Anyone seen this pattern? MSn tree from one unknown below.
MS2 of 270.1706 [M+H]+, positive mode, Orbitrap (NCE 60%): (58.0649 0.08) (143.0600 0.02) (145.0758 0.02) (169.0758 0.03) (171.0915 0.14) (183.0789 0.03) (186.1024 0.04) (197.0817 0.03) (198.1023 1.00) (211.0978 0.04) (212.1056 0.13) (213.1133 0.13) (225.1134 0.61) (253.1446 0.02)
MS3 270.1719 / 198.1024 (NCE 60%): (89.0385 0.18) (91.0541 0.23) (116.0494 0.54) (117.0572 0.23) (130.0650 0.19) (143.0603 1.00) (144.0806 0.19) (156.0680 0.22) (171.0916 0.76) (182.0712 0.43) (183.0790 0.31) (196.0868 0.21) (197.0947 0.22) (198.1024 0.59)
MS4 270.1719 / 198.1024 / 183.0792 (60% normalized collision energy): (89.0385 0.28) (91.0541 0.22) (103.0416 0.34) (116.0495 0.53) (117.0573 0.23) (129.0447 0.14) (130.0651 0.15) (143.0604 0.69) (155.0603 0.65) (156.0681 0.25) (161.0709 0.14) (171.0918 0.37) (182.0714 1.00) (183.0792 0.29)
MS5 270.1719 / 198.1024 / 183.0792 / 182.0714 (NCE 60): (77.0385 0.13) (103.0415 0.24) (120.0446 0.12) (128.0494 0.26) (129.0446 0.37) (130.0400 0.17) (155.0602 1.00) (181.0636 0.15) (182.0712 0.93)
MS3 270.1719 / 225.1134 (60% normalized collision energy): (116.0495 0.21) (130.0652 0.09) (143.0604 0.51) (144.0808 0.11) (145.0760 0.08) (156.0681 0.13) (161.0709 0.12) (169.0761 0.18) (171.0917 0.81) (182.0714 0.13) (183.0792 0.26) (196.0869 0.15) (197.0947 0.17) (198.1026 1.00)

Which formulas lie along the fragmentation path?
C15H20N5+, minus C3H8N2 gives C12H12N3+, minus CH3 gives C11H9N3+, minus H gives C11H8N3+
C15H20N5+, minus C2H7N gives C13H13N4+
1. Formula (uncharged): C15H19N5
2. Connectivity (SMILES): Cc1ccc2nc(NCCCN)c3ncc(C)n3c2c1
